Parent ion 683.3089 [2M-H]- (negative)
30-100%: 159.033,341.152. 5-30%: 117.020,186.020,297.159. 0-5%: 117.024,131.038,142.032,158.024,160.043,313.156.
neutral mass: 342.1580
formula: C19H22N2O4
smiles: O=C(c1cc(-c2cccc(O)c2)on1)N1CCC(C2CCOC2)CC1
instrument: Bruker timsTOF Pro 2
collision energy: 60 eV
ccs: 259.5
